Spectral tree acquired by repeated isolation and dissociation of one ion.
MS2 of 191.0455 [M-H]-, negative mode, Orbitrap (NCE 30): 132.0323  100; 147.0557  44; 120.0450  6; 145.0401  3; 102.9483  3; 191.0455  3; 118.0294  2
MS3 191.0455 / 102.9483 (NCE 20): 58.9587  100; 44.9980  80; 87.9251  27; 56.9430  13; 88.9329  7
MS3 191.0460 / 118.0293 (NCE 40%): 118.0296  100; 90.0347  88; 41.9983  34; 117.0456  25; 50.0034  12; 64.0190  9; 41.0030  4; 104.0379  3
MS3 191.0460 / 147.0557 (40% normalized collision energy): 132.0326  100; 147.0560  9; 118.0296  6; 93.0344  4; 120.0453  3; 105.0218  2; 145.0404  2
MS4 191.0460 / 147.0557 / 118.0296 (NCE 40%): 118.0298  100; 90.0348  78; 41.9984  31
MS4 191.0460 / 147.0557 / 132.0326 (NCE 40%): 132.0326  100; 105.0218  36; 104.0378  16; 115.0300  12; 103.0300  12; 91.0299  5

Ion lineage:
C9H7N2O3-, minus C2H3NO2 gives C7H4NO-
C9H7N2O3-, minus CO2 gives C8H7N2O-, minus CH3N gives C7H4NO-
C9H7N2O3-, minus CO2 gives C8H7N2O-, minus CH3 gives C7H4N2O-
Question: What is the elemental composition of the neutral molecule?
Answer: C9H8N2O3
Question: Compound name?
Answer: 7-hydroxy-1-methyl-1H-indazole-5-carboxylic acid
Question: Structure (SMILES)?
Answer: Oc1cc(C(=O)O)cc2cnn(C)c12
